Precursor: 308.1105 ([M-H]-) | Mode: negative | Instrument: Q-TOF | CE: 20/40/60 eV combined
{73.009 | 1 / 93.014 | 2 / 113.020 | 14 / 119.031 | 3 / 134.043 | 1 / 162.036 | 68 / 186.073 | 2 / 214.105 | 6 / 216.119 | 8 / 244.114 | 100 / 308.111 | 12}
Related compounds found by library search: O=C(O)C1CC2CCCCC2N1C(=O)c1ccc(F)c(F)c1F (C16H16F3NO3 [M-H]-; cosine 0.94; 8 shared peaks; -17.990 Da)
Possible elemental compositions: C16H17F2NO3 (+0.4 ppm), C19H19NOS (-3.1 ppm), C9H14F3N7O2 (+5.4 ppm), C14H17ClFN5 (+6.9 ppm), C10H19F4NO5 (-7.0 ppm); 34 CHNOPSFCl formulas within 10 ppm
Formula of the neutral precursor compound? C16H17F2NO3
What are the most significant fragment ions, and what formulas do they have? 244.114 C15H15FNO-; 216.119 C14H15FN-; 162.036 C9H5FNO-; 113.020 C6H3F2-
Which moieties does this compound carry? carboxylic acid, amide, benzene ring, pyrrolidine, aryl fluoride
Translate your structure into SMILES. O=C(O)C1CC2CCCCC2N1C(=O)c1cccc(F)c1F
